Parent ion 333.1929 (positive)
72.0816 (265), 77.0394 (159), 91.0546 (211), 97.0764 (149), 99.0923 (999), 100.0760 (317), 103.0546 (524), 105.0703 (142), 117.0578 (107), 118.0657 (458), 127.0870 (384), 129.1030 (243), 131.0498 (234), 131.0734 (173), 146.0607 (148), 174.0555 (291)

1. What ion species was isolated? [M+H]+
2. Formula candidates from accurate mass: C17H24N4O3 (+2.4 ppm), C15H26F2N4S (+3.0 ppm), C16H29ClN2O3 (-3.2 ppm), C11H25N8O2P (+5.5 ppm), C22H24N2O (-9.8 ppm); 25 CHNOPSFCl formulas within 10 ppm
3. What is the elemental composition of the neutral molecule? C17H24N4O3
4. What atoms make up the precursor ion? C17H25N4O3+
5. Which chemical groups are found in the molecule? amide; lactam; urea; benzene ring; piperazine
6. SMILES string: CNC(=O)c1cccc(CCNC(=O)N2CC(=O)N(C)C(C)C2)c1
7. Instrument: Bruker timsTOF Pro 2
8. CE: 60 eV
9. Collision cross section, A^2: 173.7
